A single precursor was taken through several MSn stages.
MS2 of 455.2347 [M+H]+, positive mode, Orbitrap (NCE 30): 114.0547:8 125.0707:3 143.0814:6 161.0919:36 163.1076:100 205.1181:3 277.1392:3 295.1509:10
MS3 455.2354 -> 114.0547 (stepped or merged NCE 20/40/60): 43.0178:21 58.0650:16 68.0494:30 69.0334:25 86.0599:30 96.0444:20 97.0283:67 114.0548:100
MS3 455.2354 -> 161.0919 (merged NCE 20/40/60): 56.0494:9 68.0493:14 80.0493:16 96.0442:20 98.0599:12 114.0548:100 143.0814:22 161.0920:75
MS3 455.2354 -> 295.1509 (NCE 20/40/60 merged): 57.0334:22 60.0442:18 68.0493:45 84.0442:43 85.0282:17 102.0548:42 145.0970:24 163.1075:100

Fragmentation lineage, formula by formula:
C17H35N4O10+ -(C12H27N3O8)-> C5H8NO2+
C17H35N4O10+ -(C11H22N2O7)-> C6H13N2O3+
C17H35N4O10+ -(C6H12N2O3)-> C11H23N2O7+
Formula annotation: C17H34N4O10. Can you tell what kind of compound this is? Organooxygen compounds / Carbohydrates and carbohydrate conjugates. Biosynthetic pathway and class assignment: Carbohydrates > Polyols. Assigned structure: C1(O)C(CO)OC(OC2C(O)C(N)CC(N)C2OC2OC(CN)C(O)C(O)C2N)C1O. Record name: ribostamycin.
